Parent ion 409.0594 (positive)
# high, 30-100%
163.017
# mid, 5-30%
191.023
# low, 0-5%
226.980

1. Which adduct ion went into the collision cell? [M+H]+
2. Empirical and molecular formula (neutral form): C14H12F4N4O4S
3. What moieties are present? amide; sulfonamide; benzene ring; pyrrolidine; trifluoromethyl; aryl fluoride
4. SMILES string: NC(=O)c1noc(C2CCCN2S(=O)(=O)c2ccc(F)c(C(F)(F)F)c2)n1
5. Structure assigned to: 5-{1-[4-fluoro-3-(trifluoromethyl)benzenesulfonyl]pyrrolidin-2-yl}-1,2,4-oxadiazole-3-carboxamide
6. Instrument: Bruker timsTOF Pro 2
7. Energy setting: 60 eV
8. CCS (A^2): 184.9
